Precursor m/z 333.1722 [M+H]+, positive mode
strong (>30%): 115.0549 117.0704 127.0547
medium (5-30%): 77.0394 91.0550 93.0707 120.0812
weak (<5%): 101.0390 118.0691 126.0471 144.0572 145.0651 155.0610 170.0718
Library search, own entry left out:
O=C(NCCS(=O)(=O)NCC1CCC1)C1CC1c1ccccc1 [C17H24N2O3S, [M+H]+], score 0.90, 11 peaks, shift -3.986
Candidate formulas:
C10H21FN10S (-1.9 ppm), C20H20N4O (+3.6 ppm), C9H26ClFN8S (-7.4 ppm); 40 CHNOPSFCl formulas within 10 ppm
Q: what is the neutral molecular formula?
C20H20N4O
Peak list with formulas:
127.0547 C10H7+, 120.0812 C8H10N+, 117.0704 C9H9+, 115.0549 C9H7+, 91.0550 C7H7+
What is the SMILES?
O=C(NCc1ccccc1Cn1cncn1)C1CC1c1ccccc1
Compound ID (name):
2-phenyl-N-({2-[(1H-1,2,4-triazol-1-yl)methyl]phenyl}methyl)cyclopropane-1-carboxamide
Instrument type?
Bruker timsTOF Pro 2
Energy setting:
60 eV
